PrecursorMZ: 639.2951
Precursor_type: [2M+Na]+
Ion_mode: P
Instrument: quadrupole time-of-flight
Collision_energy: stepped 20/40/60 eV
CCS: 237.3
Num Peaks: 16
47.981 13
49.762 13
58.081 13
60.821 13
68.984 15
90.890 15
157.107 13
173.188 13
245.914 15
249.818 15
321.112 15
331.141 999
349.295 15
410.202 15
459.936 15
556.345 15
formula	C19H20N2O2
precursor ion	C38H40N4NaO4+
smiles	C(=O)(NC1COc2ccccc21)N1CCCc2ccccc2C1
name	N-(2,3-dihydro-1-benzofuran-3-yl)-2,3,4,5-tetrahydro-1H-2-benzazepine-2-carboxamide
